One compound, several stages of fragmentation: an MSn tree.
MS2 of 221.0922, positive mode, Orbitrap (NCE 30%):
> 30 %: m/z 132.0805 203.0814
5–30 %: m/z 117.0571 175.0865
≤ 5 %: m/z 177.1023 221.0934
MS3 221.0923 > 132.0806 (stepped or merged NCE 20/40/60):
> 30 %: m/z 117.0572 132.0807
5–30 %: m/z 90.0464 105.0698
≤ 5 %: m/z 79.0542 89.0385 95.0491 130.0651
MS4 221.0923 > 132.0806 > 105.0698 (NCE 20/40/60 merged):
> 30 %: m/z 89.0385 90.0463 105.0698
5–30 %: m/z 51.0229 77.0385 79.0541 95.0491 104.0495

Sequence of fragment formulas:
C11H13N2O3+ -(C2H3NO3)-> C9H10N+ -(CHN)-> C8H9+
{"adduct": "[M+H]+", "formula": "C11H12N2O3", "smiles": "Cc1c(C(=O)O)cccc1N1CCNC1=O"}
